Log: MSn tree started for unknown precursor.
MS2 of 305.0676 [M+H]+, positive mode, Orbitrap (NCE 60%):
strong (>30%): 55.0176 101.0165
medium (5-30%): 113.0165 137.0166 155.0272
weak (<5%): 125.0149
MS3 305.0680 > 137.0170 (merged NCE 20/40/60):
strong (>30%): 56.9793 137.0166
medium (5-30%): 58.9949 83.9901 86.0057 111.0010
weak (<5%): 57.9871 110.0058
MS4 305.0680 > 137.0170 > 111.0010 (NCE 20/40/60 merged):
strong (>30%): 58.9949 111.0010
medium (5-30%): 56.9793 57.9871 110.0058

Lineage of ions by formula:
C11H12F3N4OS+ -(C5H7F3N2O)-> C6H5N2S+ -(C2H2)-> C4H3N2S+
FORMULA	C11H11F3N4OS
SMILES	Cc1cc(C(F)(F)F)nn1CCC(=O)Nc1nccs1
NAME	3-[5-methyl-3-(trifluoromethyl)-1H-pyrazol-1-yl]-N-(1,3-thiazol-2-yl)propanamide
